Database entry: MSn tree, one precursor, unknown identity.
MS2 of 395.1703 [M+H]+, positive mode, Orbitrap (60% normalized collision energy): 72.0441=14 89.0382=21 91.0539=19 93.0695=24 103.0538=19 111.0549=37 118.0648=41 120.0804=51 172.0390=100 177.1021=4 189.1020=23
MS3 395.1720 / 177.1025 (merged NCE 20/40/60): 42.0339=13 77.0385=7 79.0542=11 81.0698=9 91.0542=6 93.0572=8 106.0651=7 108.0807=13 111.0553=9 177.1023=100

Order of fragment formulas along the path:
C21H23N4O4+, minus C11H10N2O3 gives C10H13N2O+
{"formula": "C21H22N4O4", "smiles": "Cn1cc2c(n1)C(O)CC1(CCN(C(=O)c3ccc(-c4cnco4)cc3)CC1)O2"}
